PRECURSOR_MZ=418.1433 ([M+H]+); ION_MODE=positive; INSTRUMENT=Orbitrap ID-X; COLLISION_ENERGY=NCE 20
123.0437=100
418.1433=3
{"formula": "C20H23N3O5S", "smiles": "Cc1cc(C(=O)N2CCN(S(=O)(=O)c3ccc4c(c3)C(=O)NCC4)CC2)c(C)o1"}
